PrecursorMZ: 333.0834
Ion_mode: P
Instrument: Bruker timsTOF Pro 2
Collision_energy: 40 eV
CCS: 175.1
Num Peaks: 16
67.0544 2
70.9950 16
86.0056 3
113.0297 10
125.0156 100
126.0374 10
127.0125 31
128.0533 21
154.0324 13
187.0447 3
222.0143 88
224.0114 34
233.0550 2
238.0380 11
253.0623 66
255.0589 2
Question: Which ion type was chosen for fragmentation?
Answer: [M+H]+
Question: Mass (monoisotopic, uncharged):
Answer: 332.0750
Question: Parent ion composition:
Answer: C17H18ClN2OS+
Question: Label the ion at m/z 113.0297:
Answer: C5H7NS+
Question: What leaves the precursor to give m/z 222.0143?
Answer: C6H9NO
Question: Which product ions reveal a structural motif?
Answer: 125.0156 = chlorobenzyl
Question: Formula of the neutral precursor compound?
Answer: C17H17ClN2OS
Question: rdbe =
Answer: 10
Question: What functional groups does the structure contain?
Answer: amide; benzene ring; thiazole; aryl chloride; alkyne
Question: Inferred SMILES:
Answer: c1(Cl)ccc(Cc2nc(CNC(=O)CCCC#C)cs2)cc1
Question: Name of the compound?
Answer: N-({2-[(4-chlorophenyl)methyl]-1,3-thiazol-4-yl}methyl)hex-5-ynamide
